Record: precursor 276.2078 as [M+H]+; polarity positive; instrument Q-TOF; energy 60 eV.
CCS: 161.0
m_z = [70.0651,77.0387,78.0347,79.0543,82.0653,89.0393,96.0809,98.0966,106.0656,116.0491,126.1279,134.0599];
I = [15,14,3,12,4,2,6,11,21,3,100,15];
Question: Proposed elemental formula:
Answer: C16H25N3O
Question: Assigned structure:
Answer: CN1CCC(CCNCc2cccc(C(N)=O)c2)CC1
Question: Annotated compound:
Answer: 3-({[2-(1-methylpiperidin-4-yl)ethyl]amino}methyl)benzamide
